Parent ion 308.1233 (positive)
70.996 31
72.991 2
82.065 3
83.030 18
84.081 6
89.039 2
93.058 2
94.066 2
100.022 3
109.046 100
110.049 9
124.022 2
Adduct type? [M+H]+. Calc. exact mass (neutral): 307.1155. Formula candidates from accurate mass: C11H21ClF3NO3 (-0.6 ppm), C15H18FN3OS (+1.8 ppm), C10H13N9O3 (+6.1 ppm), C13H22ClNO5 (-8.6 ppm); 36 CHNOPSFCl formulas within 10 ppm. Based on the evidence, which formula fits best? C15H18FN3OS. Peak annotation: 109.046 C7H6F+, 84.081 C5H10N+. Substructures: tertiary amine, benzene ring, piperidine, aryl fluoride. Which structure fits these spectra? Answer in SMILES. Fc1ccccc1COC1CCN(Cc2csnn2)CC1. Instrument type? Bruker timsTOF Pro 2. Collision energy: 60 eV. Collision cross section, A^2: 165.6.
